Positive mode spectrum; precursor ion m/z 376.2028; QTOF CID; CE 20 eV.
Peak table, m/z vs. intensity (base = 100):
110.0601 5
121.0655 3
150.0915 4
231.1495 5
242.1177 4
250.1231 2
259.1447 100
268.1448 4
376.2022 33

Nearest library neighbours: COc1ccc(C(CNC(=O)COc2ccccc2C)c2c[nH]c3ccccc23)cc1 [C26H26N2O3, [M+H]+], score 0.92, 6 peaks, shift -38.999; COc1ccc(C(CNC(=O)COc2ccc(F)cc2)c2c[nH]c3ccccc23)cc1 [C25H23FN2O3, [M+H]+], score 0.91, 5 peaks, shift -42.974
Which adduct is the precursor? [M+H]+
Exact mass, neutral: 375.1947
Suggest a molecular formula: C23H25N3O2
Which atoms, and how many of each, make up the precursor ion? C23H26N3O2+
Assigned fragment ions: 259.1447 C15H19N2O2+, 231.1495 C14H19N2O+, 110.0601 C6H8NO+
Q: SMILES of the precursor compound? COc1ccc(C(CNC(=O)C23CC(CN2)C3)c2c[nH]c3ccccc23)cc1
